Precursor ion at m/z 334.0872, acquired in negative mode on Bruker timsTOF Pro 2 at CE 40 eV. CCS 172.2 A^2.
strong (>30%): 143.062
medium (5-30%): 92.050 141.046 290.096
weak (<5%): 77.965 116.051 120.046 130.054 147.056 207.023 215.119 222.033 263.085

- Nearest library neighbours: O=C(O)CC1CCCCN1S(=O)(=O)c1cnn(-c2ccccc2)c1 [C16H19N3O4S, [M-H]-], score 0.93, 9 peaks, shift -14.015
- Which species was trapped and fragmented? [M-H]-
- what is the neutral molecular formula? C15H17N3O4S
- Parent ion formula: C15H16N3O4S-
- For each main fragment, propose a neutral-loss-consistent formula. 290.096 C14H16N3O2S-, 222.033 C9H8N3O2S-, 143.062 C9H7N2-, 141.046 C9H5N2-, 92.050 C6H6N-
- Any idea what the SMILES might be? CC1(C(=O)O)CCN(S(=O)(=O)c2cnn(-c3ccccc3)c2)C1
